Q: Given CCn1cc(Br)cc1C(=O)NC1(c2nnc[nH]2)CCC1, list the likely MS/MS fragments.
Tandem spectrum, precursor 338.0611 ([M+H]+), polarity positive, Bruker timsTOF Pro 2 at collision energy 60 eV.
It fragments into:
92.934 19
93.058 44 C6H7N+
107.048 22 C7H7O+
116.934 22
122.072 38 C6H8N3+
143.945 100 C4H3BrN+
171.939 74 C5H3BrNO+
199.971 51 C7H7BrNO+
CCS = 174.3
